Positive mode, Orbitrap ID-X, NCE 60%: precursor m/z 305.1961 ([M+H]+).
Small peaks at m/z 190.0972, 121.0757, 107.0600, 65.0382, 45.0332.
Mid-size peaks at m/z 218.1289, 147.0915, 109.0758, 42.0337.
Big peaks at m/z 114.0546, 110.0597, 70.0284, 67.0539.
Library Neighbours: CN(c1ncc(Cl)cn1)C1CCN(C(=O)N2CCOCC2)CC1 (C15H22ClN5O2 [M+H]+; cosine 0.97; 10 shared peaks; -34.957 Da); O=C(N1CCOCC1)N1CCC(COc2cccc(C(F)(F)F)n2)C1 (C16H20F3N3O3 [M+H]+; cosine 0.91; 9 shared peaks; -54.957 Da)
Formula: C16H24N4O2
Precursor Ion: C16H25N4O2+
Fragments: 114.0546 C5H8NO2+; 110.0597 C6H8NO+; 109.0758 C6H9N2+; 70.0284 C3H4NO+; 67.0539 C5H7+
Groups: urea, pyridine, piperidine, morpholine
Smiles: CN(c1ccccn1)C1CCN(C(=O)N2CCOCC2)CC1
